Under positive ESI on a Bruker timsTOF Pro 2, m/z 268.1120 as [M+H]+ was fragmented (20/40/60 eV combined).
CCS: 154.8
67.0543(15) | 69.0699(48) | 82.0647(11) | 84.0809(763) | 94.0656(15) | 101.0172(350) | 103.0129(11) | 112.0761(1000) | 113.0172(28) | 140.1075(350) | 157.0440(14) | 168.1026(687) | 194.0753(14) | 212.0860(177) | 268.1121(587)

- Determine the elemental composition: C12H17N3O2S
- Diagnostic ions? 84.0809 = tetrahydropyridinium (piperidine type)
- Candidate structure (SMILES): CCC(=O)N1CCCC(C(=O)Nc2nccs2)C1
